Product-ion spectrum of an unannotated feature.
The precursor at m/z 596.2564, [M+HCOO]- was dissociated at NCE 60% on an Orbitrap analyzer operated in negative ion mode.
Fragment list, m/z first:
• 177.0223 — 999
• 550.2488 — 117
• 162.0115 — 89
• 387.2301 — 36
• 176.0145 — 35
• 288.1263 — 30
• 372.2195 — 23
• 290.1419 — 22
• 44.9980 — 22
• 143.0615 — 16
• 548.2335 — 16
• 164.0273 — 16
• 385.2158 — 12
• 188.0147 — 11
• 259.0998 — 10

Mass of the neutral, [M+HCOO]- basis: 596.2564 - 44.9982 = 551.2582 Da
157 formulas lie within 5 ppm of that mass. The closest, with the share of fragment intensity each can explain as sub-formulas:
C32H36F3N3S 0.0 ppm, 100%
C31H39Cl2N5 -0.1 ppm, 100%
C24H32F3N9O3 +0.3 ppm, 100%
C34H34FN3O3 -0.4 ppm, 100%
C30H33N9S +0.4 ppm, 100%
Fragment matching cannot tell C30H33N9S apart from C31H39Cl2N5; the correct formula is C31H39Cl2N5 (-0.1 ppm, RDBE 14).
Proposed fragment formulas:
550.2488 C31H38Cl2N5-, loss of formic acid from the adduct (CH2O2)
177.0223 C9H6ClN2-, loss of C23H34ClN3O2
162.0115 C9H5ClN-, loss of C23H35ClN4O2
Assigned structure CN(CCCCCCNc1ccnc2cc(Cl)ccc12)CCCCCCNc1ccnc2cc(Cl)ccc12; molecular formula C31H39Cl2N5.
